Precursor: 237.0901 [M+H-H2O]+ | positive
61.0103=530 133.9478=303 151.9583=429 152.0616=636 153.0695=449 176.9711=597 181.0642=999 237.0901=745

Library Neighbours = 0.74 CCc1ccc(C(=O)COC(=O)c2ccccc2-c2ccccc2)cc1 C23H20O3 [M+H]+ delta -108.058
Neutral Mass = 254.0943
Candidate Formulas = C11H23ClS2 (+1.6 ppm), C14H16F2S (-2.7 ppm), C16H14O3 (-3.6 ppm), C9H19FN2OS2 (+4.3 ppm), C8H16ClFN4O2 (-4.7 ppm); 12 CHNOPSFCl formulas within 5 ppm
Formula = C16H14O3
Class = Carbonyl compounds
Smiles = O=C(O)CCC(=O)c1ccc(-c2ccccc2)cc1
Name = fenbufen
Instrument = Orbitrap ID-X
Collision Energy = NCE 20/30/60 merged
